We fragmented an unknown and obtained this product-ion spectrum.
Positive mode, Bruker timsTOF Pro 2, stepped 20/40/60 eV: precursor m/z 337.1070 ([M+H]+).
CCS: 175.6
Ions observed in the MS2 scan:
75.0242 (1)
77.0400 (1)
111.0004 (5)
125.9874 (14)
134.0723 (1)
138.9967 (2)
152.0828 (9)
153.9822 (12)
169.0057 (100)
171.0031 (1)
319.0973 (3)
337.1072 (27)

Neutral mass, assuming [M+H]+: 337.1070 - 1.0073 = 336.0997 Da.
Elemental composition C15H17ClN4O3 (+2.4 ppm, RDBE 9), picked from 91 formulas within 10 ppm.
Fragment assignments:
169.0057 C8H6ClO2+, loss of C7H12N4O
111.0004 C6H4Cl+, loss of C9H14N4O3
Substructure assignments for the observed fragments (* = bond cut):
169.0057 *C(=O)c1c(Cl)cccc1OC
111.0004 *c1cccc(Cl)c1*
Pretty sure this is 2-chloro-6-methoxy-N-{[(2R,5S)-5-(1H-1,2,4-triazol-5-yl)oxolan-2-yl]methyl}benzamide, C15H17ClN4O3, SMILES COc1cccc(Cl)c1C(=O)NCC1CCC(c2ncn[nH]2)O1.
